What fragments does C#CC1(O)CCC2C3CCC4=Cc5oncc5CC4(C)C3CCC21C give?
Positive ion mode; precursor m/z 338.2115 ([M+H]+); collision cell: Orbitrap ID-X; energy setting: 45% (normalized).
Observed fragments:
+++ (> 30 %): [70.0647 / 91.0538 [C7H7+] / 93.0694 [C7H9+] / 105.0694 [C8H9+] / 120.0803 [C8H10N+] / 121.0643 [C8H9O+] / 143.0852 [C11H11+] / 148.0752 [C9H10NO+]]
